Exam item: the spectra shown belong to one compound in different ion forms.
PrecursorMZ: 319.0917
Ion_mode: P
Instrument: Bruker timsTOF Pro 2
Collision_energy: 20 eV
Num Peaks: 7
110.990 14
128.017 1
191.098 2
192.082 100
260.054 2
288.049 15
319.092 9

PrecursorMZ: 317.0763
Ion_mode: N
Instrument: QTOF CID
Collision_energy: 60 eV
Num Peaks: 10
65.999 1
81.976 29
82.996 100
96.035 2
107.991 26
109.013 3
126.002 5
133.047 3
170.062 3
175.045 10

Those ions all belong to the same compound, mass 318.0844 from 319.0917 as [M+H]+, 318.0836 from 317.0763 as [M-H]-.
Formula	C16H15FN2O2S
Fragments	from the [M-H]- precursor, 133.047 C9H6F-, 126.002 C5H4NOS-, 107.991 C5H2NS-, 82.996 C4H3S-
Smiles	CN1C(=O)CC(NC(=O)c2ccsc2)C1c1ccc(F)cc1
